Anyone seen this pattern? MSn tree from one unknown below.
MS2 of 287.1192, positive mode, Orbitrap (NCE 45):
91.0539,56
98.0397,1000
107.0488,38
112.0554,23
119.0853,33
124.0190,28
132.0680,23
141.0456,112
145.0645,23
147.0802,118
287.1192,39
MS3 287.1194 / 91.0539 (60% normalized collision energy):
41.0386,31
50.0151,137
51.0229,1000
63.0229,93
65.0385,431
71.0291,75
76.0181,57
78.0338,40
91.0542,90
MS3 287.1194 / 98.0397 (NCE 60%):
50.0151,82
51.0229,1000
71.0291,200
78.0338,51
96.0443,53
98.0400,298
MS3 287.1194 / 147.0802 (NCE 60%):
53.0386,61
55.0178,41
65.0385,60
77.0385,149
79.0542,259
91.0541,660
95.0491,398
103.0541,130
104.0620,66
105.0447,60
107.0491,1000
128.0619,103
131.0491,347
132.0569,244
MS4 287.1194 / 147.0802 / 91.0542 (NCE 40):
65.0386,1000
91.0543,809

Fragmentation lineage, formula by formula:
C16H16FN2O2+, minus C9H9FN2O2 gives C7H7+
C16H16FN2O2+, minus C11H11NO2 gives C5H5FN+
C16H16FN2O2+, minus C6H5FN2O gives C10H11O+, minus C3H4O gives C7H7+
{"adduct": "[M+H]+", "formula": "C16H15FN2O2", "smiles": "c1cc(C(=O)NC2CCc3ccccc3OC2)c(F)cn1"}
